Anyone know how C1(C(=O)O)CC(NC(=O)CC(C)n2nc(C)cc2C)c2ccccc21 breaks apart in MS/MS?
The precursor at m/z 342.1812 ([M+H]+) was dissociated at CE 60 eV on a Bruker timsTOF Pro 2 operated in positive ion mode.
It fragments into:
over 30% | 97.0767, 115.0548, 133.0655
5 to 30% | 69.0343, 79.0551, 91.0551, 103.0550, 105.0706, 117.0701, 123.0922
up to 5% | 77.0391, 86.0607, 132.0815
CCS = 185.7
